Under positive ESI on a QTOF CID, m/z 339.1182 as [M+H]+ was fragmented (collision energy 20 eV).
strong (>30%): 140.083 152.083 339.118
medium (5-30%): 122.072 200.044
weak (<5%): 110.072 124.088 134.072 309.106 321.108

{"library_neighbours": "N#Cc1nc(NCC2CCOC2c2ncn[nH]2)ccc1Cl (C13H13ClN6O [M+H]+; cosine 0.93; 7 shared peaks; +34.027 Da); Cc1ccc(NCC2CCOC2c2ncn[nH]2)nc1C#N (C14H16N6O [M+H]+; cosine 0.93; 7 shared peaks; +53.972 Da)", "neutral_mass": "338.1103", "formula": "C14H13F3N6O", "fragments": "200.044 C8H5F3N3+; 152.083 C7H10N3O+; 140.083 C6H10N3O+", "rdbe": "10", "smiles": "n1c(C(F)(F)F)ccc(C#N)c1NCC1CCOC1c1ncn[nH]1"}
